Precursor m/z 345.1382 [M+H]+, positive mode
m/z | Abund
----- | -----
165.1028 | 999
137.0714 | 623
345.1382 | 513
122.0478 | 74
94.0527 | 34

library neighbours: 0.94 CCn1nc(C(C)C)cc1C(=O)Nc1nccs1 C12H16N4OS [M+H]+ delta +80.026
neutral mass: 344.1307
candidate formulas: C17H20N4O2S (+0.7 ppm), C13H25FO7S (+1.2 ppm), C10H23ClFN6O2P (+4.8 ppm), C14H22Cl2N6 (+7.6 ppm), C10H20F3N6O2P (-8.2 ppm); 72 CHNOPSFCl formulas within 10 ppm
formula: C17H20N4O2S
fragments: 165.1028 C9H13N2O+, 137.0714 C7H9N2O+, 122.0478 C6H6N2O+, 94.0527 C5H6N2+
rdbe: 10
smiles: C(C)n1nc(C(C)C)cc1C(=O)Nc1nc2c(OC)cccc2s1
name: 1-ethyl-N-(4-methoxy-1,3-benzothiazol-2-yl)-3-(propan-2-yl)-1H-pyrazole-5-carboxamide
instrument: Bruker timsTOF Pro 2
collision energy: stepped 20/40/60 eV
ccs: 186.0
